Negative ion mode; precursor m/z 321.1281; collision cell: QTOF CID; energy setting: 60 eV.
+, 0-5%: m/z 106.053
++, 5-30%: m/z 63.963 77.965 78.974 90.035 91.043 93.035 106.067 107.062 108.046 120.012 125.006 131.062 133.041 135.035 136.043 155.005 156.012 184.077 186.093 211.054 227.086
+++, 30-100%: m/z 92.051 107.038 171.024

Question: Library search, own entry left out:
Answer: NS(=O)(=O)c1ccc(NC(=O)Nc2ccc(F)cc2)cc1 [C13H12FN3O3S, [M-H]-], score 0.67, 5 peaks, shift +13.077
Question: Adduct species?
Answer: [M-H]-
Question: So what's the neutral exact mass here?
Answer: 322.1351
Question: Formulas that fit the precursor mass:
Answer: C16H22N2O3S (+0.8 ppm), C8H21ClF2N6O3 (+6.8 ppm), C8H18F4N6O3 (-7.1 ppm), C13H24Cl2N4O (+8.3 ppm), C12H24ClN4O2P (+8.8 ppm); 45 CHNOPSFCl formulas within 10 ppm
Question: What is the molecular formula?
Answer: C16H22N2O3S
Question: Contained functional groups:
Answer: amide, sulfonamide, benzene ring
Question: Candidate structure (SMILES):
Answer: CC(C)(C)NS(=O)(=O)c1ccccc1NC(=O)C1CC=CC1
Question: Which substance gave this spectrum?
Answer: N-[2-(tert-butylsulfamoyl)phenyl]cyclopent-3-ene-1-carboxamide
